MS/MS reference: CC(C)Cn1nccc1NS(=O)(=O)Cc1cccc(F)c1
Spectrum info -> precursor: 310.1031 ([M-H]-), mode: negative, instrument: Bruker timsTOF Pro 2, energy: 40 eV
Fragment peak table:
63.9619	2
94.0405	100
137.0958	46
CCS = 167.4
